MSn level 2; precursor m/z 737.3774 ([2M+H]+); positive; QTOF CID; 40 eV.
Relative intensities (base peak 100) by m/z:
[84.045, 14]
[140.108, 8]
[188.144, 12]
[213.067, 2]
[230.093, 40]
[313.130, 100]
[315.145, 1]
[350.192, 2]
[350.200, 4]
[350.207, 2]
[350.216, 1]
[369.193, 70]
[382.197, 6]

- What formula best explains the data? C20H24N4O3
- Top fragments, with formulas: 369.193 C20H25N4O3+; 313.130 C16H17N4O3+; 230.093 C12H12N3O2+; 140.108 C8H14NO+; 84.045 C4H6NO+
- Structure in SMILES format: CC(C)(C)N1CC(NC(=O)c2cccc(-c3noc(C4CC4)n3)c2)CC1=O
